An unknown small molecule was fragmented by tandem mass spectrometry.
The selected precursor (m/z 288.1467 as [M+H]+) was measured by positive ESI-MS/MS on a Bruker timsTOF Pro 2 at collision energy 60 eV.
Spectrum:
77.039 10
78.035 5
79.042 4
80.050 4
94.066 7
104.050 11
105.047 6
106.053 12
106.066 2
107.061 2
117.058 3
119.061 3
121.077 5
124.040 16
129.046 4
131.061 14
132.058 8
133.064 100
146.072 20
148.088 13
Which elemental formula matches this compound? C14H17N5O2
Top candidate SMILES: O=C(c1ncoc1CC)N1CCCC1c1ccc(N)nn1
